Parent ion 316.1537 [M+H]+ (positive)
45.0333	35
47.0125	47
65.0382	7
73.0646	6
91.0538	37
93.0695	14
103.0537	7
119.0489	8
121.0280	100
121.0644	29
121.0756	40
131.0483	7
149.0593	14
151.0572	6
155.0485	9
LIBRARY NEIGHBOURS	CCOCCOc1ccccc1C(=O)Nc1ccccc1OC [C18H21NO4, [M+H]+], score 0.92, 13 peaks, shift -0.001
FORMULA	C18H21NO4
FRAGMENTS	155.0485 C11H7O+; 149.0593 C9H9O2+; 121.0644 C8H9O+; 121.0280 C7H5O2+; 119.0489 C8H7O+; 93.0695 C7H9+; 91.0538 C7H7+; 45.0333 C2H5O+
GROUPS	amide; methoxy; benzene ring; furan
SMILES	COc1ccc(C2(CNC(=O)c3ccco3)CCOCC2)cc1
INSTRUMENT	Orbitrap ID-X
COLLISION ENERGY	NCE 60
